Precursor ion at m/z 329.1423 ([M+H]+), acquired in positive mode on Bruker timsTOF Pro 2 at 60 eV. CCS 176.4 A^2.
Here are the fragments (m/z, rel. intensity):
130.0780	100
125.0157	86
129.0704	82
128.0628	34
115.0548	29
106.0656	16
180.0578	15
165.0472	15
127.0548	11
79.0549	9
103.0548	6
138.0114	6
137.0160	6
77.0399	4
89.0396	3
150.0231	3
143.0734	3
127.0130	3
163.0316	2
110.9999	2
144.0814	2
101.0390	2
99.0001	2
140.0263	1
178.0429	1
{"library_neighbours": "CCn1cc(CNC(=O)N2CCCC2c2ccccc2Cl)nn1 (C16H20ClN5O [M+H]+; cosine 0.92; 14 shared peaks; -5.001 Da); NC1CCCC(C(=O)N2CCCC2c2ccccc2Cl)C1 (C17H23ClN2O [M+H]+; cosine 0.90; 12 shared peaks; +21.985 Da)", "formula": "C19H21ClN2O", "fragments": "130.0780 C10H10+, 129.0704 C10H9+, 128.0628 C10H8+, 125.0157 C7H6Cl+, 115.0548 C9H7+", "diagnostic_ions": "125.0157 = chlorobenzyl", "smiles": "NC(CC(=O)N1CCCC1c1ccc(Cl)cc1)c1ccccc1"}
